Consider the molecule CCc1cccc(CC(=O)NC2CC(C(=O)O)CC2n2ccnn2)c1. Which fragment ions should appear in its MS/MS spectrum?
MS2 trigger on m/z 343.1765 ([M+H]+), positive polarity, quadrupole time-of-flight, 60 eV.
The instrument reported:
**Intense (30-100%)** 82.0651 [C5H8N+]	119.0860 [C9H11+]
**Moderate (5-30%)** 91.0546 [C7H7+]	104.0627 [C8H8+]	117.0707 [C9H9+]	128.0712 [C6H10NO2+]
**Faint (0-5%)** 67.0421 [C4H5N+]	77.0386 [C6H5+]	80.0494 [C5H6N+]	93.0700 [C7H9+]	103.0550 [C8H7+]	110.0605 [C6H8NO+]
